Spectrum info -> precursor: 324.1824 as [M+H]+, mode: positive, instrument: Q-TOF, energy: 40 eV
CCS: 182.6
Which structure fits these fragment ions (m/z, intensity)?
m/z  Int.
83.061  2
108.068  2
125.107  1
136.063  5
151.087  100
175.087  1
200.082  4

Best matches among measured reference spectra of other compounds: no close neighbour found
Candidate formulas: C18H21N5O (+1.6 ppm), C17H26ClN3O (-4.1 ppm), C13H27FN3O3P (-7.1 ppm); 23 CHNOPSFCl formulas within 10 ppm
Empirical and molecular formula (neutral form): C18H21N5O
Annotated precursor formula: C18H22N5O+
Can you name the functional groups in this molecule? amide, benzene ring, pyrazole
Compound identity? 1-methyl-N-(4-methyl-1-phenyl-1H-pyrazol-5-yl)-5-(propan-2-yl)-1H-pyrazole-3-carboxamide
Best-matching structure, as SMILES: Cc1cnn(-c2ccccc2)c1NC(=O)c1cc(C(C)C)n(C)n1
